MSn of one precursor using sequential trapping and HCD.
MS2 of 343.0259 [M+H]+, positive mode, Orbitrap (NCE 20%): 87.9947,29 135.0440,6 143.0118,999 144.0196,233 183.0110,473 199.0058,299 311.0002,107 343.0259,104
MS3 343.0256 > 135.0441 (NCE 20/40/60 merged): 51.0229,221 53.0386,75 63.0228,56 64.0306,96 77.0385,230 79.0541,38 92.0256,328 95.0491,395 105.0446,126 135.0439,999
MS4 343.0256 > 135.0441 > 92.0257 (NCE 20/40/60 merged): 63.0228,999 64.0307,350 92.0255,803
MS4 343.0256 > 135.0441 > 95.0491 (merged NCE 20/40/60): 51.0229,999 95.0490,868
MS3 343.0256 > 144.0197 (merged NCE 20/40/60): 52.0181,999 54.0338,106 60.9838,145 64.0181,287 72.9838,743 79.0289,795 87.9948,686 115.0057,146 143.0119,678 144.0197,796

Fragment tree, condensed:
C12H12ClN4O4S+ -(C4H5ClN4O2S)-> C8H7O2+ -(C2H3O)-> C6H4O+
C12H12ClN4O4S+ -(C4H5ClN4O2S)-> C8H7O2+ -(C2O)-> C6H7O+
- Determine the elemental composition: C12H11ClN4O4S
- Identify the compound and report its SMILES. COC(=O)c1ccccc1S(=O)(=O)NNc1ccc(Cl)nn1
